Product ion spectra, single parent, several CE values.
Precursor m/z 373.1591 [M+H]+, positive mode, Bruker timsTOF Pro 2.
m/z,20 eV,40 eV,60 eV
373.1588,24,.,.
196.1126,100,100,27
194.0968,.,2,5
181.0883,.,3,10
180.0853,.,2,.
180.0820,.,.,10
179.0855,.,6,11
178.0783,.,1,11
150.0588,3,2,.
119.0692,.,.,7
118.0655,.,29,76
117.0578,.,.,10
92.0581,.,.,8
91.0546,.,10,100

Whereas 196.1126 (C14H14N+) is the most intense fragment under gentle conditions, 91.0546 (C7H7+) prevails under harsh ones.
fragments: 196.1126 C14H14N+, 179.0855 C14H11+, 178.0783 C14H10+, 118.0655 C8H8N+, 117.0578 C8H7N+, 91.0546 C7H7+
formula: C20H24N2O3S
smiles: CN(C(=O)CNc1ccccc1Cc1ccccc1)C1CCS(=O)(=O)C1
